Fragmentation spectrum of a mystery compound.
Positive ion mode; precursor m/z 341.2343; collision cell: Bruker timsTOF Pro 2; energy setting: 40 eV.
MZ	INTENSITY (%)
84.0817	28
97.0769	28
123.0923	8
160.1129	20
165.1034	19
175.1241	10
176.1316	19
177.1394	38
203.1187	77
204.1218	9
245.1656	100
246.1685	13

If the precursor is [M+H]+, then M = 341.2343 - 1.0073 = 340.2270 Da.
Of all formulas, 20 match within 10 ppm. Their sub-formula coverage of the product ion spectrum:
C20H28N4O +2.1 ppm, 94%
C10H26F2N10O +3.3 ppm, 90%
C13H25FN10 +6.6 ppm, 89%
Taking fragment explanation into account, C20H28N4O ranks highest (+2.1 ppm; RDBE 9).
With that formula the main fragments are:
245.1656 C15H21N2O+, loss of C5H8N2
203.1187 C12H15N2O+, loss of C8H14N2
177.1394 C11H17N2+, loss of C9H12N2O
176.1316 C11H16N2+, loss of C9H13N2O
175.1241 C11H15N2+, loss of C9H14N2O
165.1034 C9H13N2O+, loss of C11H16N2
160.1129 C11H14N+, loss of C9H15N3O
97.0769 C5H9N2+, loss of C15H20N2O
84.0817 C5H10N+, loss of C15H19N3O
Interpreted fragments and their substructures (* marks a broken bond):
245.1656 *C(C)CC(=O)N1CCCCCC1c1ccncc1
203.1187 *C(=O)N1CCCCCC1c1ccncc1
177.1394 *N1CCCCCC1c1ccncc1
176.1316 *N1CCCCCC1c1ccncc1
Best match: Cc1cc(C)n(C(C)CC(=O)N2CCCCCC2c2ccncc2)n1 [C20H28N4O]
